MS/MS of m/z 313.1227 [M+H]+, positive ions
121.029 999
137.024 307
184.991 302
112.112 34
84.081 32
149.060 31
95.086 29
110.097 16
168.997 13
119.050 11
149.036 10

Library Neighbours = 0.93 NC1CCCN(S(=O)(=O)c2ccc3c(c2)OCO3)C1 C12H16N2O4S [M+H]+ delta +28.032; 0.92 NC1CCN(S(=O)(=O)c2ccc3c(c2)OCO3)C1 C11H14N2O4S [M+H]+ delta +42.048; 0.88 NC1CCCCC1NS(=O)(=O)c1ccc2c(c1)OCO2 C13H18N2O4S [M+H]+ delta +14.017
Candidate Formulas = C14H20N2O4S (+3.3 ppm), C13H22ClFO5 (+4.6 ppm), C17H16F4O (+5.4 ppm), C11H24N2O4S2 (-7.5 ppm), C11H16N6O5 (-9.0 ppm); 51 CHNOPSFCl formulas within 10 ppm
Formula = C14H20N2O4S
Smiles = CC(N)C1CCCCN1S(=O)(=O)c1ccc2c(c1)OCO2
Name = 1-[1-(1,3-dioxaindane-5-sulfonyl)piperidin-2-yl]ethan-1-amine
Instrument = Bruker timsTOF Pro 2
Collision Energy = 40 eV
